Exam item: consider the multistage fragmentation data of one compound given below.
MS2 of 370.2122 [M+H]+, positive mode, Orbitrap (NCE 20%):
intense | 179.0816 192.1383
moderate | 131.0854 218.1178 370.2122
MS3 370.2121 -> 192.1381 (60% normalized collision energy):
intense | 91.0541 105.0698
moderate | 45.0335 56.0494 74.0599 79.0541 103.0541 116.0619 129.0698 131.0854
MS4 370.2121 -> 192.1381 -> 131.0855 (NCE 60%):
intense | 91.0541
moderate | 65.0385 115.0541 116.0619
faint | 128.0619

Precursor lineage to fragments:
C21H28N3O3+ -(C9H10N2O2)-> C12H18NO+ -(C2H7NO)-> C10H11+
Formula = C21H27N3O3
Smiles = O=C(NCc1noc2c1CCCC2)N1CCOC(CCc2ccccc2)C1
